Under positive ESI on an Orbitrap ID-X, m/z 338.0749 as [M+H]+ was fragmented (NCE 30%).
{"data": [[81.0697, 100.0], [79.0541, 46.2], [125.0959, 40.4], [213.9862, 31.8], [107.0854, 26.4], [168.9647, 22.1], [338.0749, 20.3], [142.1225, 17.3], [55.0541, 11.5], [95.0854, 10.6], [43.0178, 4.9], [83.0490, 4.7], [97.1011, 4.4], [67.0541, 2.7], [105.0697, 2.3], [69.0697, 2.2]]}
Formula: C16H20BrNO2
Precursor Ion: C16H21BrNO2+
Rdbe: 7
Groups: amide; benzene ring; aryl bromide
Smiles: O=C(Cc1ccc(Br)cc1)NC1CCC12CCOCC2
